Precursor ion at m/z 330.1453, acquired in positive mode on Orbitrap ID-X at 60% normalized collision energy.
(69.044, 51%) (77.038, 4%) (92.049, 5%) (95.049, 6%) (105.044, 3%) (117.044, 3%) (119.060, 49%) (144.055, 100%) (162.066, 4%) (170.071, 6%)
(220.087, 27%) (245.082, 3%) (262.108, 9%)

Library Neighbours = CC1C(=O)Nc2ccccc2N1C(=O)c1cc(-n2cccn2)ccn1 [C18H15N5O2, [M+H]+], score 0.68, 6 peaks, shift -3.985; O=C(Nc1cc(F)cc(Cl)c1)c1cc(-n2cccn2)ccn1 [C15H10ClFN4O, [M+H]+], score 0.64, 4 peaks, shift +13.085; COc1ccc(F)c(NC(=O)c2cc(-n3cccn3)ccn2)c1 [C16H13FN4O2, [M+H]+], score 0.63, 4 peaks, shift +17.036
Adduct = [M+H]+
Formula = C18H15N7
Fragments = 262.108 C15H12N5+, 92.049 C6H6N+, 77.038 C6H5+, 69.044 C3H5N2+
Smiles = c1ccc(Nc2nc(Nc3ccccc3)nc(-n3cccn3)n2)cc1
